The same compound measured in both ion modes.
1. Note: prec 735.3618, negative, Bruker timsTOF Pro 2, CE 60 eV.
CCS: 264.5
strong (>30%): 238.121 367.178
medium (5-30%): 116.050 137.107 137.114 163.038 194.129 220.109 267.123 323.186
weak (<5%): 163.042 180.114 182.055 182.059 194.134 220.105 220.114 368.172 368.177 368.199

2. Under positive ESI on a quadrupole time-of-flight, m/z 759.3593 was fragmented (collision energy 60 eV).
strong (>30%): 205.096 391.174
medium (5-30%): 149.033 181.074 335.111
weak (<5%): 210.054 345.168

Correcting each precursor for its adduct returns 368.1845 from 735.3618 as [2M-H]-, 368.1850 from 759.3593 as [2M+Na]+.
{"formula": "C20H24N4O3", "fragments": "from the [2M-H]- precursor, 367.178 C20H23N4O3-, 238.121 C11H16N3O3-, 220.109 C11H14N3O2-, 194.129 C10H16N3O-, 116.050 C8H6N-", "name": "2-[(1-tert-butyl-5-methyl-1H-pyrazol-3-yl)formamido]-3-(1H-indol-3-yl)propanoic acid", "smiles": "Cc1cc(C(=O)NC(Cc2c[nH]c3ccccc23)C(=O)O)nn1C(C)(C)C"}
